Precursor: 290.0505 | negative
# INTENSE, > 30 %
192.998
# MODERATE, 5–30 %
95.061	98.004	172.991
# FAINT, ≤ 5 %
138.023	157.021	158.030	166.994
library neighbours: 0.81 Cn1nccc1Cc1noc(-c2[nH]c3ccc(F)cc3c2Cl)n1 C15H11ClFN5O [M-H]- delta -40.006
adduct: [M-H]-
neutral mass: 291.0575
formula: C14H11ClFN3O
rdbe: 10
smiles: Fc1ccc2[nH]c(-c3nc(CC4CC4)no3)c(Cl)c2c1
instrument: Bruker timsTOF Pro 2
collision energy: 60 eV
ccs: 165.3
